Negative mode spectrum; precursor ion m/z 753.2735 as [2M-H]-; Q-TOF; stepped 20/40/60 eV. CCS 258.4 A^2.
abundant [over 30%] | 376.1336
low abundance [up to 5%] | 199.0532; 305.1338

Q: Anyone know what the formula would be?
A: C18H23N3O4S
Q: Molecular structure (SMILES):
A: CN(c1cccc(CCC(=O)O)c1)S(=O)(=O)c1cnn(C2CCCC2)c1
Q: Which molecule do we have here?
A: 3-[3-(N-methyl-1-cyclopentyl-1H-pyrazole-4-sulfonamido)phenyl]propanoic acid
